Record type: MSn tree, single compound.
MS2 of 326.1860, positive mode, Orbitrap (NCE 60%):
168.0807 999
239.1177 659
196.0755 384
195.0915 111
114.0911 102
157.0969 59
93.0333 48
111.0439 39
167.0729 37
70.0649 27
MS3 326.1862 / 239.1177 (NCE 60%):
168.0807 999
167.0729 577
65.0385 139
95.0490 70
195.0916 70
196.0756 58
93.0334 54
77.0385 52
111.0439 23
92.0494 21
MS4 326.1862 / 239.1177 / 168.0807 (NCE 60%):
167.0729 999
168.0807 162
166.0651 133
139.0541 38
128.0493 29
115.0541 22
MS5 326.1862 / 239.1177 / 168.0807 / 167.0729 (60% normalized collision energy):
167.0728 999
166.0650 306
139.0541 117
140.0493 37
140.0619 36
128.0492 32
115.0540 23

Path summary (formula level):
C19H24N3O2+, minus C4H9NO gives C15H15N2O+, minus C3H5NO gives C12H10N+, minus H gives C12H9N+
{"adduct": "[M+H]+", "formula": "C19H23N3O2", "smiles": "O=C(NCCN1CCOCC1)N(c1ccccc1)c1ccccc1"}
